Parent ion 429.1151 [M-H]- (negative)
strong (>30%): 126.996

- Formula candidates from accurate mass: C21H23ClN4O2S (-1.5 ppm), C15H27FN2O7S2 (-4.6 ppm), C10H26Cl2F2N8O2S (-4.8 ppm), C24H18F4O3 (+7.4 ppm), C14H23ClF3N6O2P (-8.6 ppm); 261 CHNOPSFCl formulas within 10 ppm
- Neutral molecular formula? C21H23ClN4O2S
- Peak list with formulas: 126.996 C6H4ClO-
- Report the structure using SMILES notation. CC(CNC(=O)C1CCCN(c2ncnc3sccc23)C1)Oc1ccc(Cl)cc1
- Instrument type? Bruker timsTOF Pro 2
- Which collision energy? 60 eV
- CCS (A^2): 205.1
